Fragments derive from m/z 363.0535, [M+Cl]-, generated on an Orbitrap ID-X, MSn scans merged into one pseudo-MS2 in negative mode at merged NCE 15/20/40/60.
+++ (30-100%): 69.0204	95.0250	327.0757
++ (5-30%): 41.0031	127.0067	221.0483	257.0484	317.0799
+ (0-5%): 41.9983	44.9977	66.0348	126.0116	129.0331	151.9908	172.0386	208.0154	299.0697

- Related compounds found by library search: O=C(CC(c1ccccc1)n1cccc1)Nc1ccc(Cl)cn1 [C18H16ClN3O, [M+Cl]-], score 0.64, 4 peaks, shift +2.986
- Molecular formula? C15H13ClN6O
- Structure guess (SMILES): O=C(Nc1ccc(Cl)cn1)C(Cc1ccccc1)n1cnnn1
